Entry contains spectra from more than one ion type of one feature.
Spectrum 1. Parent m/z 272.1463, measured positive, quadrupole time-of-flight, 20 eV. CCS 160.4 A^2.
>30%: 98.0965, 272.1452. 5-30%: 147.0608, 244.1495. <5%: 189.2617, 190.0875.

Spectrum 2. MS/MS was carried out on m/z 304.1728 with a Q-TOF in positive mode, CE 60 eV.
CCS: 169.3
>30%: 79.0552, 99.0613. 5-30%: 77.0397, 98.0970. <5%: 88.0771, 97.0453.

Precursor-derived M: 303.1652 from 272.1463 as [M+H-CH3OH]+; 303.1655 from 304.1728 as [M+H]+.
Formula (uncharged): C15H23F2NO3. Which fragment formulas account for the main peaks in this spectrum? from the [M+H]+ precursor, 99.0613 C6H8F+, 98.0970 C6H12N+. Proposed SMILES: COC(=O)C(C)N(C(=O)C1CCC(F)(F)CC1)C1CCC1. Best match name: methyl 2-[N-cyclobutyl-1-(4,4-difluorocyclohexyl)formamido]propanoate.
